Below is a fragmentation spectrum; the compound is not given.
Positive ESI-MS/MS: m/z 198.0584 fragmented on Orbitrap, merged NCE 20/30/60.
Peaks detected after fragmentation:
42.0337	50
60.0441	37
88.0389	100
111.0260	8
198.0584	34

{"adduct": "[M+H]+", "formula": "C9H11NO2S", "smiles": "O=C(O)CN1CCc2sccc2C1"}
